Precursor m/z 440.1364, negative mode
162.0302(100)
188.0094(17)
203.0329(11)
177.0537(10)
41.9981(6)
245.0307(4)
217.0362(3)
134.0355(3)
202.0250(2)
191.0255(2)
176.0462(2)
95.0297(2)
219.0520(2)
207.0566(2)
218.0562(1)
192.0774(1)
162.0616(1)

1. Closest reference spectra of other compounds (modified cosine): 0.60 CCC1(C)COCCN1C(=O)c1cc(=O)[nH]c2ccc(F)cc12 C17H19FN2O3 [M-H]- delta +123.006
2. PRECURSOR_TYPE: [M-H]-
3. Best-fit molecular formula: C21H20FN5O5
4. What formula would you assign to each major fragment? 203.0329 C9H5N3O3-; 177.0537 C8H7N3O2-; 41.9981 CNO-
5. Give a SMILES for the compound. COc1cc2nc(NC(=O)CN3C(=O)NC(C)(c4ccc(F)cc4)C3=O)[nH]c2cc1OC
6. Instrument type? Orbitrap ID-X
7. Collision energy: NCE 60%
